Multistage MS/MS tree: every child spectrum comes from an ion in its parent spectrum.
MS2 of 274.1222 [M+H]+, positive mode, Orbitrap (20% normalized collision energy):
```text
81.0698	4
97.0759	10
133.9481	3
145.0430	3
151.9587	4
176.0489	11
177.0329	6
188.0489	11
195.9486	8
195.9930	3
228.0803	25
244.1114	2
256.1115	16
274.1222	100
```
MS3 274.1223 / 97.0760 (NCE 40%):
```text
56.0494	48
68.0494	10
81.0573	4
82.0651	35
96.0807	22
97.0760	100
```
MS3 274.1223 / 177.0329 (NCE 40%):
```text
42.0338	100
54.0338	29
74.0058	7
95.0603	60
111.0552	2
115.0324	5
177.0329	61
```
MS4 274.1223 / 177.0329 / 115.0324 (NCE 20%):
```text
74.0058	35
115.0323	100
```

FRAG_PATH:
C11H20N3O3S+, minus C6H11NO3S gives C5H9N2+
Q: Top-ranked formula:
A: C11H19N3O3S
Q: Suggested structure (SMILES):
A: N1(S(=O)(=O)c2cn(C)c(C)n2)CCCC1CCO
